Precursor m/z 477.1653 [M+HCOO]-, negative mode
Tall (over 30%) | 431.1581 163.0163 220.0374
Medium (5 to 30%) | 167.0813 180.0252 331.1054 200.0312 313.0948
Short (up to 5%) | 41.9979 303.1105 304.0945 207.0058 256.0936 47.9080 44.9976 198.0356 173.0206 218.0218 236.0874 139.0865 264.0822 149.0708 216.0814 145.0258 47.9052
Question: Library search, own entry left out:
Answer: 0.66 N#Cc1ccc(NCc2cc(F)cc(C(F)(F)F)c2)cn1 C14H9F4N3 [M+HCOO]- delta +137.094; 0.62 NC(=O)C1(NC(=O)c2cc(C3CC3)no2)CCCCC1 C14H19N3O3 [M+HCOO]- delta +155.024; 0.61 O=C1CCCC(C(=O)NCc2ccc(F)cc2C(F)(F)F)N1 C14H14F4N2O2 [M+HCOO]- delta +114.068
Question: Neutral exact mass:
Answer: 432.1672
Question: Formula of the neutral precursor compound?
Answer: C20H24F4N2O4
Question: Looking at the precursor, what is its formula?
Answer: C21H25F4N2O6-
Question: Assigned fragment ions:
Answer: 431.1581 C20H23F4N2O4-, 41.9979 CNO-
Question: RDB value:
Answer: 8
Question: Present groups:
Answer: amide, ketone, carbamate, benzene ring, piperidine, trifluoromethyl, aryl fluoride
Question: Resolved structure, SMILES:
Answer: CC(C)(C)OC(=O)N1CCC(C(=O)NCC(=O)c2ccc(F)c(C(F)(F)F)c2)CC1
Question: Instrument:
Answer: Orbitrap ID-X
Question: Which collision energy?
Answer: NCE 15/20/60 merged
